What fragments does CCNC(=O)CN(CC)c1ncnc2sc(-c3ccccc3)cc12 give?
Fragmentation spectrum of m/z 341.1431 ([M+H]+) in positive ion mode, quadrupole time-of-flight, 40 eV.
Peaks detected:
strong (>30%): 240.0594 [C13H10N3S+] 268.0908 [C15H14N3S+]
medium (5-30%): 211.0327 [C12H7N2S+] 212.0400 [C12H8N2S+] 213.0469 [C12H9N2S+] 227.0610 242.0639 254.0747 [C14H12N3S+] 256.0905 [C14H14N3S+] 270.0941 341.1435 [C18H21N4OS+]
weak (<5%): 226.0560 235.1100 243.0619 313.1115 [C16H17N4OS+]
